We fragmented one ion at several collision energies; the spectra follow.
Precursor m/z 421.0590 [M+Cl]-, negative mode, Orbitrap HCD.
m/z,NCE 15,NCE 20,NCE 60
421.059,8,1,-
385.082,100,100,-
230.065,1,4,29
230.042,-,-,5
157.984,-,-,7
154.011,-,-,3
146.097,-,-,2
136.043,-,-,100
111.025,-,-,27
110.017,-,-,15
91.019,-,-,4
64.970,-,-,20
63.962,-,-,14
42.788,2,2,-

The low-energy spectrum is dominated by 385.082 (C17H16F3N2O3S-), the high-energy spectrum by 136.043 (C4H10NO2S-).
Neutral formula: C17H17F3N2O3S
Proposed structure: CCC(C)NS(=O)(=O)c1ccc(F)c(C(=O)Nc2ccc(F)c(F)c2)c1
